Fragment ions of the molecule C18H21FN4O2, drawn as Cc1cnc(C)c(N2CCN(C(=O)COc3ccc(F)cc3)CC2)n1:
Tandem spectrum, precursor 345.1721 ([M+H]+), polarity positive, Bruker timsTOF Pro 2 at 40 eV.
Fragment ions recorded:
ProductMz|intensity
107.060|3
108.067|4
109.076|14
123.080|5
124.087|10
125.040|6
134.073|3
136.087|100
148.088|44
150.103|26
162.103|5
166.098|3
191.130|7
193.144|4
219.124|3
345.172|6
Collision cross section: 169.4
